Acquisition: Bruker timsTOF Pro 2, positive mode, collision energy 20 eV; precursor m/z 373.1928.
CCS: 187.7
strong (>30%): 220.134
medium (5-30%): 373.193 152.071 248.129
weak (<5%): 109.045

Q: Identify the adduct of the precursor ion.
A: [M+H]+
Q: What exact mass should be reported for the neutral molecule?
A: 372.1849
Q: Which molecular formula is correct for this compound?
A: C21H25FN2O3
Q: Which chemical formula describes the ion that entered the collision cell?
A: C21H26FN2O3+
Q: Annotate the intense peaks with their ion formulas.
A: 248.129 C14H18NO3+; 109.045 C7H6F+
Q: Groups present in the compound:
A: amide; imide; benzene ring; aryl fluoride
Q: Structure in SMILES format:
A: CC(C)CC(C(=O)NCc1ccccc1F)N1C(=O)C2CC=CCC2C1=O
